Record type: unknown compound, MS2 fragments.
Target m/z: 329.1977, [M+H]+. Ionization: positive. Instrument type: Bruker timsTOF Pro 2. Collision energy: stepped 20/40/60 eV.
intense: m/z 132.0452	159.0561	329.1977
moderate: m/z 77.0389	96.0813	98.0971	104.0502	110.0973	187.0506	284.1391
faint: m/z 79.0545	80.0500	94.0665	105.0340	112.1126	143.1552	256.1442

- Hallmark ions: 77.0389 = phenyl
- Neutral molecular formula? C18H24N4O2
- SMILES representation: CN(C)CC1CCN(C(=O)Cn2ncc(=O)c3ccccc32)CC1
